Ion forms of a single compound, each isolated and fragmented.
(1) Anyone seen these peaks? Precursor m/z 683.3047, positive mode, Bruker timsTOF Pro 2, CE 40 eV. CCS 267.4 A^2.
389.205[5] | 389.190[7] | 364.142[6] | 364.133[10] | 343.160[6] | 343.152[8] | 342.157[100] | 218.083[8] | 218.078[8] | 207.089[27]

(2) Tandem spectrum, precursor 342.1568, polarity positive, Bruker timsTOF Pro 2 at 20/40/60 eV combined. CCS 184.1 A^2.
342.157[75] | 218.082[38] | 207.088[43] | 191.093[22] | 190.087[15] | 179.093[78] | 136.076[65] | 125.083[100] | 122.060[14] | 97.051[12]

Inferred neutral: 341.1487 from 683.3047 as [2M+H]+, 341.1495 from 342.1568 as [M+H]+
State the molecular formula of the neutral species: C17H19N5O3
Formula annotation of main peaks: from the [2M+H]+ precursor, 342.157 C17H20N5O3+; 218.083 C12H12NO3+; 207.089 C9H11N4O2+
Elucidated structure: COc1ccc(N2CC(C(=O)N3CCCn4ncnc43)CC2=O)cc1
